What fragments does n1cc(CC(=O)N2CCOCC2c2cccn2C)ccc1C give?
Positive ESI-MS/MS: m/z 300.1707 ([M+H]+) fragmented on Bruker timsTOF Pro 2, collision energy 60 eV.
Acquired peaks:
Tall (over 30%)	106.066; 107.073; 134.060
Medium (5 to 30%)	77.039; 79.055; 86.061; 92.050; 94.066
Ion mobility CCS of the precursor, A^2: 169.1
